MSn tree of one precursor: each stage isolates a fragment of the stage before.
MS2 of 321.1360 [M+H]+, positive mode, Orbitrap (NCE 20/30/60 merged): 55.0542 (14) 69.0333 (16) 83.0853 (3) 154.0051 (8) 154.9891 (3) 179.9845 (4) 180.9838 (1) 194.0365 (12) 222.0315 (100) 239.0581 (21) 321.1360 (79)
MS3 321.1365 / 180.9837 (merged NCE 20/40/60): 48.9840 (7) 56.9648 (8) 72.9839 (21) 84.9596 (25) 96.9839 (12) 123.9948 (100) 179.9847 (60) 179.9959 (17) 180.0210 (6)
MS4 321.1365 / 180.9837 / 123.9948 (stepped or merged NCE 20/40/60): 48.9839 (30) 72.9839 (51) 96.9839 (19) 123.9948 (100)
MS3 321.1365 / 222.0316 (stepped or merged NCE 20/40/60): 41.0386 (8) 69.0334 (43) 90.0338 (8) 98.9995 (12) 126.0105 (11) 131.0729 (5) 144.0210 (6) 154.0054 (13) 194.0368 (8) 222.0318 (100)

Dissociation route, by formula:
C17H22ClN2O2+, minus C6H13N gives C11H9ClNO2+
{"formula": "C17H21ClN2O2", "smiles": "O=C(NC1CCCCC1)c1cc(NC(=O)C2CC2)ccc1Cl", "name": "2-chloro-N-cyclohexyl-5-[(cyclopropylcarbonyl)amino]benzamide"}
